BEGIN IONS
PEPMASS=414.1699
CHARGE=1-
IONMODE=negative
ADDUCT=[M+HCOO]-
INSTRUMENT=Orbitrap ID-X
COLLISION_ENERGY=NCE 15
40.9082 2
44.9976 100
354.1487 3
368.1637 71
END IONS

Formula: C17H27N3O4S
Neutral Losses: CH2O2 (formic acid from the adduct) to 368.1637
Class: Benzenoids > Benzene and substituted derivatives > Benzoic acids and derivatives
Smiles: CCN1CCCC1CNC(=O)c1cc(S(=O)(=O)CC)c(N)cc1OC
Name: amisulpride
